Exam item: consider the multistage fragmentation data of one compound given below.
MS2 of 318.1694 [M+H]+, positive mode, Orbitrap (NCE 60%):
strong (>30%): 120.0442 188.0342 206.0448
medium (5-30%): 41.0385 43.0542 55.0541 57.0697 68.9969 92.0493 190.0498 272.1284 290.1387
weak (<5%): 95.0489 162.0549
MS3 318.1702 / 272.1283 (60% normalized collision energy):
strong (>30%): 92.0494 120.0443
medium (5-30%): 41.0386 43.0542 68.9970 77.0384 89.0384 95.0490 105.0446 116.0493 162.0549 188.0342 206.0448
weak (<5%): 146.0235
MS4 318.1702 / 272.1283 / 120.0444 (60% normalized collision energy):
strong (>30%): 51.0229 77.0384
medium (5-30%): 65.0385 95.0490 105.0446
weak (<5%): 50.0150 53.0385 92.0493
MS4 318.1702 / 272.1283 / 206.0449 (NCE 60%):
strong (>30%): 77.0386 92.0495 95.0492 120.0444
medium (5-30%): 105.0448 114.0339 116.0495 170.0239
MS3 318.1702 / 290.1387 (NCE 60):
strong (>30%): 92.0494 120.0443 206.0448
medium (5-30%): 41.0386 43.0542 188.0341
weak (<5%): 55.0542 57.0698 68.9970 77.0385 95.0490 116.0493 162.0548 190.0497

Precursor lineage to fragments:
C18H24NO4+, minus C2H6O gives C16H18NO3+
C18H24NO4+, minus C2H4 gives C16H20NO4+
Formula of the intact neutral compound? C18H23NO4. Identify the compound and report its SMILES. CCCCCCn1c(=O)c(C(=O)OCC)c(O)c2ccccc21.
